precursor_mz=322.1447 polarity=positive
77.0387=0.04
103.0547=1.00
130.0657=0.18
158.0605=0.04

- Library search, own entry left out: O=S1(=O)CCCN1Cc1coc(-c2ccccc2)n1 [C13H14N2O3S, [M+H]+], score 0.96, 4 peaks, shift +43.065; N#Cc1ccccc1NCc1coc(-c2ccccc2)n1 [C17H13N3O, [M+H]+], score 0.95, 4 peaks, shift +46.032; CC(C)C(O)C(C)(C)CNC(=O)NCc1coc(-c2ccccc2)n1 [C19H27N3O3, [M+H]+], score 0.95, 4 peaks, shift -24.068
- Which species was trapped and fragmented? [M+H]+
- What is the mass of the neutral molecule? 321.1365
- Which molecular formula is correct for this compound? C20H19NO3
- Give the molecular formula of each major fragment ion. 158.0605 C10H8NO+; 130.0657 C9H8N+; 103.0547 C8H7+; 77.0387 C6H5+
- Structure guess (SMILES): c1ccc(-c2nc(COc3ccc(C4CCOC4)cc3)co2)cc1
- What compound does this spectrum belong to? 4-{[4-(oxolan-3-yl)phenoxy]methyl}-2-phenyl-1,3-oxazole
- Which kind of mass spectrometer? Bruker timsTOF Pro 2
- CE: 40 eV
- CCS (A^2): 176.8
